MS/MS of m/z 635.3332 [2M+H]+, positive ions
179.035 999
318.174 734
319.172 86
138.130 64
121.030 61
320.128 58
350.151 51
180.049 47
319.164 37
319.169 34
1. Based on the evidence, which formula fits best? C18H23NO4
2. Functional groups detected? carboxylic acid, amide, benzene ring, piperidine
3. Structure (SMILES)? CC=CCC1CCCN(C(=O)c2ccc(OCC(=O)O)cc2)C1
4. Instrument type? Bruker timsTOF Pro 2
5. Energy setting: 60 eV
6. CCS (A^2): 252.1
